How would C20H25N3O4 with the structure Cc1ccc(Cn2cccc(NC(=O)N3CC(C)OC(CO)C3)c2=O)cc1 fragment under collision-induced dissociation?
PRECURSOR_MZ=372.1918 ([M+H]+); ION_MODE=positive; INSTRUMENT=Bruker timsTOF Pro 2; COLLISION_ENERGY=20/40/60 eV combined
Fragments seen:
```text
* 77.0391 / 4 <C6H5+>
* 79.0549 / 4 <C6H7+>
* 103.0547 / 4 <C8H7+>
* 105.0705 / 100 <C8H9+>
* 132.1027 / 38 <C6H14NO2+>
* 241.0975 / 48 <C14H13N2O2+>
```
Collision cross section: 196.6
